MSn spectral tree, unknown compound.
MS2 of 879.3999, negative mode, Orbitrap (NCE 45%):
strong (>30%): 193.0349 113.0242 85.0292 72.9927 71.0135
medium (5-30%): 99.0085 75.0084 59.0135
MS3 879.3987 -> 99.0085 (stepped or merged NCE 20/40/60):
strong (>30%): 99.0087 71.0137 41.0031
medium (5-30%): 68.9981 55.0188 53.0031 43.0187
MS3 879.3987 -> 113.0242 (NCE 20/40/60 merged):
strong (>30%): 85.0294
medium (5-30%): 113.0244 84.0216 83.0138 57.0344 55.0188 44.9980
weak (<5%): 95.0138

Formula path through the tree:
C44H63O18- -(C40H60O15)-> C4H3O3-
C44H63O18- -(C39H58O15)-> C5H5O3-
{"adduct": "[M-H]-", "formula": "C44H64O18", "class": "Terpene glycosides", "smiles": "CC(=O)OC1CC(C)(C(=O)O)CC2C3=CC(=O)C4C5(C)CCC(OC6OC(C(=O)O)C(O)C(O)C6OC6OC(C(=O)O)C(O)C(O)C6O)C(C)(C)C5CCC4(C)C3(C)CCC12C", "name": "22-Acetoxyglycyrrhizin"}
